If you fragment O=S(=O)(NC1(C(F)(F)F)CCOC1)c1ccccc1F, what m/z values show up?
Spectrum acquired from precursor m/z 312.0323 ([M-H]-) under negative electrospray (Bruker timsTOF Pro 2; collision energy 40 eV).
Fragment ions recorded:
above 30% of base peak:
68.995 [CF3-],95.029 [C6H4F-],130.065,158.061,158.992 [C6H4FO2S-],194.027,222.023 [C10H8NO3S-]
5-30%:
140.051,242.028 [C10H9FNO3S-]
below 5%:
103.055,105.034,128.049,131.050,135.031,193.020 [C9H7NO2S-]
